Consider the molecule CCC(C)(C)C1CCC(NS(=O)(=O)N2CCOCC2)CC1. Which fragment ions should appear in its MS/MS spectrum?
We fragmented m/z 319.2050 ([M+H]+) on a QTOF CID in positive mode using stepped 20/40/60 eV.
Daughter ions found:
[167.0491, 100] | [319.2053, 75] "C15H31N2O3S+" | [97.1014, 67] "C7H13+" | [150.0226, 58] "C4H8NO3S+" | [88.0760, 27] "C4H10NO+" | [86.0604, 22] "C4H8NO+" | [83.0858, 20] "C6H11+" | [111.1172, 8] "C8H15+"
CCS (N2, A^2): 179.4
